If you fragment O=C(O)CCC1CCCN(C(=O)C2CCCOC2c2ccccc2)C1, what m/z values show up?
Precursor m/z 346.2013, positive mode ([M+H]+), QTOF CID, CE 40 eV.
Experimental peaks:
major, 30-100%: 96.081 [C6H10N+] 138.092 [C8H12NO+] 140.107 [C8H14NO+]
moderate, 5-30%: 95.086 [C7H11+] 117.070 [C9H9+] 123.081 [C8H11O+] 166.087 [C9H12NO2+] 246.150 [C15H20NO2+]
